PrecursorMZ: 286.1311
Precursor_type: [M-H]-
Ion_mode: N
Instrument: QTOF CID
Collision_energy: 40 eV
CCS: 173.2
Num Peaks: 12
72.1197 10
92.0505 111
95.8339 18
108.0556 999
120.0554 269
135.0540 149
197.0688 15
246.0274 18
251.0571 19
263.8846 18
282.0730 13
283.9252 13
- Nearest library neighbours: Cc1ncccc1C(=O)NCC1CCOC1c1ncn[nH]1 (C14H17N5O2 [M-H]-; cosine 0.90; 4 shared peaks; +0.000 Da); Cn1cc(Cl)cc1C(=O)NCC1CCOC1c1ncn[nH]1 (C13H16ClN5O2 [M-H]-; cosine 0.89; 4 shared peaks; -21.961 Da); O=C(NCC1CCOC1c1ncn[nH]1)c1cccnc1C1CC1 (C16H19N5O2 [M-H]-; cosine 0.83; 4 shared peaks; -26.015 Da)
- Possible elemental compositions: C14H17N5O2 (+0.5 ppm), C10H22FNO7 (+1.2 ppm), C8H19F2N5O4 (-7.4 ppm), C10H23ClFN3O3 (-9.8 ppm); 20 CHNOPSFCl formulas within 10 ppm
- Assigned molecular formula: C14H17N5O2
- Assigned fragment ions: 120.0554 C6H6N3-, 108.0556 C5H6N3-, 92.0505 C6H6N-
- Annotated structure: Cc1ccncc1C(=O)NCC1CCOC1c1ncn[nH]1
